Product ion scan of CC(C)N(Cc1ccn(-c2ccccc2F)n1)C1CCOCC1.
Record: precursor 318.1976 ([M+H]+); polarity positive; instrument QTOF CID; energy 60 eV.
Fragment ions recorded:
74.015=4
75.023=7
95.029=30
101.039=14
102.035=8
107.029=7
108.037=7
121.045=7
122.041=40
128.050=36
129.048=8
134.041=29
135.048=100
146.040=9
146.053=3
148.056=48
155.061=11
173.052=5
174.059=9
175.067=78
Collision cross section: 175.6
